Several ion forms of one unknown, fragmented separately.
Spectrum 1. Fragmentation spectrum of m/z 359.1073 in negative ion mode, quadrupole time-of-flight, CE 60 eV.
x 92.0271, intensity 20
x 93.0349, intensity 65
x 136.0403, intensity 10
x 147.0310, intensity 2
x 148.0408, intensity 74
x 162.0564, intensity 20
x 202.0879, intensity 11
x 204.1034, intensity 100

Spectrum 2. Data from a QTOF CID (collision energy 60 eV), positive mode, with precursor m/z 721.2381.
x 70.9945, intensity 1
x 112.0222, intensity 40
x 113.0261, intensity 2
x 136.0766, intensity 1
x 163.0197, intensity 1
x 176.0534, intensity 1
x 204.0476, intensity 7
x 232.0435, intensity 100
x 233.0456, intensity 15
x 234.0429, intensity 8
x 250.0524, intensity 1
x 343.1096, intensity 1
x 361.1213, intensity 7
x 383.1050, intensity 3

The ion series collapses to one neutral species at 360.1146 from 359.1073 as [M-H]-, 360.1154 from 721.2381 as [2M+H]+.
{"formula": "C18H20N2O4S", "fragments": "from the [2M+H]+ precursor, 232.0435 C12H10NO2S+, 204.0476 C11H10NOS+, 112.0222 C5H6NS+", "smiles": "Cc1nc(COc2cccc(C(=O)N3CCCC(C(=O)O)C3)c2)cs1"}
